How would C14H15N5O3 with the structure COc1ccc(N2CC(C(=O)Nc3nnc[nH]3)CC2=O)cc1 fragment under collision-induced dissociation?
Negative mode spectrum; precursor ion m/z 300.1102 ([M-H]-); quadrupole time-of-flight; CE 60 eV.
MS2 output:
200.0364, 0.066 = C11H6NO3-; 134.0239, 0.303 = C7H4NO2-; 121.0515, 0.125 = C5H5N4-; 119.0356, 0.157 = C5H3N4-; 109.0409, 0.076 = C5H5N2O-; 109.0159, 0.531 = C3HN4O-; 107.0377, 0.145 = C4H3N4-; 83.0370, 1.000 = C2H3N4-
